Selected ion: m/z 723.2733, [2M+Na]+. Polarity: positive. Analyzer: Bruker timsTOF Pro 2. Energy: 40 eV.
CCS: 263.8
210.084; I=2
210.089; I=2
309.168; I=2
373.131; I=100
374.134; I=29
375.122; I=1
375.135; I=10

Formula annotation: C16H22N4O3S
Which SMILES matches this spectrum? CCc1n[nH]c(-c2ccccc2NS(=O)(=O)CC2CCCCO2)n1
What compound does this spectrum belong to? N-[2-(3-ethyl-1H-1,2,4-triazol-5-yl)phenyl]-1-(oxan-2-yl)methanesulfonamide
